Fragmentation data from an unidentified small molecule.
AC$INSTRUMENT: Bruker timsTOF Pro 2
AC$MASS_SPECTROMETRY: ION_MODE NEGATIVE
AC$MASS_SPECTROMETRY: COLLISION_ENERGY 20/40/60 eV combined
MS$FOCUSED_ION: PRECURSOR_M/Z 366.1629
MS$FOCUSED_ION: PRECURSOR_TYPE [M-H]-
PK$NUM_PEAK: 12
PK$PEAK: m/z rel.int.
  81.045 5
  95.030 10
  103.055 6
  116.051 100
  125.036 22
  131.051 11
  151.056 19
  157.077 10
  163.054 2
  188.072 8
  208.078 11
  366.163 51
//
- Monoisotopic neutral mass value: 367.1696
- Looking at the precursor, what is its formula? C21H21FN3O2-
- For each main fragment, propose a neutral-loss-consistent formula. 208.078 C11H11FNO2-, 151.056 C9H8FO-, 131.051 C9H7O-
- Interpret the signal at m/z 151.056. C9H8FO-
- What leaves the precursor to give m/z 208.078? C10H10N2
- Assigned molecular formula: C21H22FN3O2
- Double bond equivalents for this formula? 12
- Moieties: amide; alcohol; benzene ring; pyrazole; aryl fluoride
- Identify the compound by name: N-{2-[(2-fluorophenyl)methyl]-3-hydroxypropyl}-5-methyl-1-phenyl-1H-pyrazole-3-carboxamide
- Suggested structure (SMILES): Cc1cc(C(=O)NCC(CO)Cc2ccccc2F)nn1-c1ccccc1
